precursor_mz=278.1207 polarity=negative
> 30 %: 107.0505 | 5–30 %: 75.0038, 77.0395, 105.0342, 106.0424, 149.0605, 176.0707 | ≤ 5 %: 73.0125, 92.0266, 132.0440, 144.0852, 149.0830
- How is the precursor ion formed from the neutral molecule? [M-H]-
- Neutral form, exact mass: 279.1293
- Assigned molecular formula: C15H21NO2S
- Proposed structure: Cc1ccc(O)c(C(=O)N2CCSC(C)(C)CC2)c1
- MS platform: Bruker timsTOF Pro 2
- CE: 60 eV
- Collision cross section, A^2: 166.7
